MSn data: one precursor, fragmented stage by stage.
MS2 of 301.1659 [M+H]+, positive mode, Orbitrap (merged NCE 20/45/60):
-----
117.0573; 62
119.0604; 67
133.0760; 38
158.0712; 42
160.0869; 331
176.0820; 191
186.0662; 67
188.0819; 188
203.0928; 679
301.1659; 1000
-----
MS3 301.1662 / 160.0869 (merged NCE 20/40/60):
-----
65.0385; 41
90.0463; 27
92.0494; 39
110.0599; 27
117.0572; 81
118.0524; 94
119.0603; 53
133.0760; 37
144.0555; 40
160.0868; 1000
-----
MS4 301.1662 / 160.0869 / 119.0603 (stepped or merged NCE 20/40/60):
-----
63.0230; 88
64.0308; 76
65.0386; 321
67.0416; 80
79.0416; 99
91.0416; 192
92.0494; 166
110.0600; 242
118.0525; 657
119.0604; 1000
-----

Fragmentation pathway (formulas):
C16H21N4O2+, minus C7H11NO2 gives C9H10N3+, minus C2H3N gives C7H7N2+
Which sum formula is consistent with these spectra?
C16H20N4O2
Give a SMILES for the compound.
Cn1cc(-c2cncc(C(=O)NC3CCC(O)CC3)c2)cn1
